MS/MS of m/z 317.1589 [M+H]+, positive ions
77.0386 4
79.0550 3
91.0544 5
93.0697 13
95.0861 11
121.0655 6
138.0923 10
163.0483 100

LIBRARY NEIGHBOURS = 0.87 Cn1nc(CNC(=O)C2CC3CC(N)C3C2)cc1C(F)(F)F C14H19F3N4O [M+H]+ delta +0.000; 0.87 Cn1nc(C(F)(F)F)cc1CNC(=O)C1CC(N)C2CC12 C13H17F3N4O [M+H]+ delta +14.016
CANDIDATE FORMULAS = C9H17FN10O2 (-1.2 ppm), C14H19F3N4O (+1.7 ppm), C13H24ClF3N2O (-4.1 ppm); 38 CHNOPSFCl formulas within 10 ppm
FORMULA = C14H19F3N4O
FRAGMENTS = 163.0483 C6H6F3N2+; 95.0861 C7H11+; 93.0697 C7H9+
RDBE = 6
NAME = 6-amino-N-{[1-methyl-3-(trifluoromethyl)-1H-pyrazol-5-yl]methyl}bicyclo[3.2.0]heptane-3-carboxamide
SMILES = Cn1nc(C(F)(F)F)cc1CNC(=O)C1CC2CC(N)C2C1
INSTRUMENT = Bruker timsTOF Pro 2
COLLISION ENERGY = 40 eV
CCS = 166.0
